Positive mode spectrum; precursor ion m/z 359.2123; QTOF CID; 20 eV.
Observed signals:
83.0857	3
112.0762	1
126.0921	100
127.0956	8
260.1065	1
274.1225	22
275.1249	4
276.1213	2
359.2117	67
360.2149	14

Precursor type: [M+H]+
What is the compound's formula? C16H30N4O3S
Candidate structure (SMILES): CC1CCN(C(=O)N2CCN(S(=O)(=O)N3CCCCC3)CC2)CC1
